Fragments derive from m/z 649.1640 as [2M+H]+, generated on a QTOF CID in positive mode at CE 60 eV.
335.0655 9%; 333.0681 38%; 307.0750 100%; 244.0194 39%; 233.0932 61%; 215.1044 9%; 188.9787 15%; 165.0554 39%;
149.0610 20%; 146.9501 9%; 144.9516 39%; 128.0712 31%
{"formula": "C14H16N2O5S", "precursor_ion": "C28H33N4O10S2+", "fragments": "307.0750 C14H15N2O4S+, 233.0932 C12H13N2O3+, 165.0554 C9H9O3+, 149.0610 C9H9O2+", "smiles": "COc1ccc(CNC(=O)CN2CSCC2=O)cc1C(=O)O"}
